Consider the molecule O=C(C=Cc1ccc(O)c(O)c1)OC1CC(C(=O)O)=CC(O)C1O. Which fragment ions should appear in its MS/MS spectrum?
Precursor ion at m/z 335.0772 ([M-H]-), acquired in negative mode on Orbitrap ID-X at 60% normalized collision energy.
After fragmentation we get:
mass/charge Relative
73.0289 2
83.0496 2
93.0340 13
133.0288 10
134.0366 6
135.0443 100
137.0237 3
161.0236 17
179.0341 10
252.0419 3
